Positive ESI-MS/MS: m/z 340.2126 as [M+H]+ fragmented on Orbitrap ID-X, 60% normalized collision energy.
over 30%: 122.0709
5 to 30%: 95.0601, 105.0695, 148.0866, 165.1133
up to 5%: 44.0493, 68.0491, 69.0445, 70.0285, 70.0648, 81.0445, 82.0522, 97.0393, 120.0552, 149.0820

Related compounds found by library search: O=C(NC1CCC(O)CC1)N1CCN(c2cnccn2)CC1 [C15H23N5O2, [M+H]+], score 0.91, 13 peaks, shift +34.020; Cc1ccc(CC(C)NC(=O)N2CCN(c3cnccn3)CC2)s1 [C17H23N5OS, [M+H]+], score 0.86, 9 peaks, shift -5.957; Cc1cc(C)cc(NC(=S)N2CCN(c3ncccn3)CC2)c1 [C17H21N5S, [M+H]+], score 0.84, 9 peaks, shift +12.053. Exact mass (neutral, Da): 339.2059. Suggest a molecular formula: C19H25N5O. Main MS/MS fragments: 165.1133 C8H13N4+; 148.0866 C8H10N3+; 122.0709 C6H8N3+; 105.0695 C8H9+; 97.0393 C4H5N2O+; 95.0601 C5H7N2+; 44.0493 C2H6N+. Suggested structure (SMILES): c1(N2CCN(C(=O)NC(C)Cc3ccccc3C)CC2)cnccn1.
